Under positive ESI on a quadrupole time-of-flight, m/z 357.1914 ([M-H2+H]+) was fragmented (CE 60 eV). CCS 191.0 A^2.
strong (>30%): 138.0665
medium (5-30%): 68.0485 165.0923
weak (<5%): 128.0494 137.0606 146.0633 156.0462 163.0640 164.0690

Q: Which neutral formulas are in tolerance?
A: C19H26N4O3 (-2.0 ppm), C12H26N10OS (-3.9 ppm), C13H31ClN4O5 (+4.1 ppm), C17H31N2O4P (-6.6 ppm); 48 CHNOPSFCl formulas within 10 ppm
Q: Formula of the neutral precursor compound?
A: C19H26N4O3
Q: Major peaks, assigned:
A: 165.0923 C10H13O2+, 138.0665 C6H8N3O+, 68.0485 C4H6N+
Q: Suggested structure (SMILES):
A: c12cc(OCC)c(OCC)cc1CCN(C(=O)c1c(C)nn(C)c1N)C2
Q: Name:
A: 4-(6,7-diethoxy-1,2,3,4-tetrahydroisoquinoline-2-carbonyl)-1,3-dimethyl-1H-pyrazol-5-amine
